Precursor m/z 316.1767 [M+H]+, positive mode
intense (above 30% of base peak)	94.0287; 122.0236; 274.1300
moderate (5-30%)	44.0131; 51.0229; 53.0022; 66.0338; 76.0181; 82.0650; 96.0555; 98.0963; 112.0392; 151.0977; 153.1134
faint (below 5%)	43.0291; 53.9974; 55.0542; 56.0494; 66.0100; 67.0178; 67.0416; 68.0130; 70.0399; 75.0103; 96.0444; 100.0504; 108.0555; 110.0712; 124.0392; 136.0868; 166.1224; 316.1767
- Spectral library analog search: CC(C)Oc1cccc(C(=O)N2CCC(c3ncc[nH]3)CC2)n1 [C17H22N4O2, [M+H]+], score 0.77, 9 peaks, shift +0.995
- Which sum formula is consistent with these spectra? C16H21N5O2
- What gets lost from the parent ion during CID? C3H6 (propene) to 274.1300
- Give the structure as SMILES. CC(C)n1cnnc1C1CCN(C(=O)c2cncc(O)c2)CC1
- Instrument: Orbitrap ID-X, MSn scans merged into one pseudo-MS2
- Which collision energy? merged NCE 20/30/40/60
